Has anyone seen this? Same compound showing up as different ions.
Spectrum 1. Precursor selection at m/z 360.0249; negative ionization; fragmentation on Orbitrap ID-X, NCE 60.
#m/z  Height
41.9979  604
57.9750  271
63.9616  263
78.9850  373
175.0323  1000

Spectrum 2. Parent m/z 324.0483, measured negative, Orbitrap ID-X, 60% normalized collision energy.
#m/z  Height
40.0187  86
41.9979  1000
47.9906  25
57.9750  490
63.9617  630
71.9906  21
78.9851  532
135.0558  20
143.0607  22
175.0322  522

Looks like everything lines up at 325.0555 from 360.0249 as [M+Cl]-, 325.0556 from 324.0483 as [M-H]- neutral.
formula	C13H15N3O3S2
fragments	from the [M-H]- precursor, 41.9979 CNO-, 40.0187 C2H2N-
smiles	s1nc(-c2ccccc2)cc1NC(=O)NCCS(C)(=O)=O
